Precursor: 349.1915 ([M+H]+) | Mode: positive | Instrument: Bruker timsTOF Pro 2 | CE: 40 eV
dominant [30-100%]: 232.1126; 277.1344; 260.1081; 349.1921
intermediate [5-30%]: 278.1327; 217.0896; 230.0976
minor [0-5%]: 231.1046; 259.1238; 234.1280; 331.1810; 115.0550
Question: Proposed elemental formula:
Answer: C22H24N2O2
Question: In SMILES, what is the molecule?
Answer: c1cccc(-c2c(CC(=O)NC(C)(C)CO)c(C)nc3ccccc23)c1
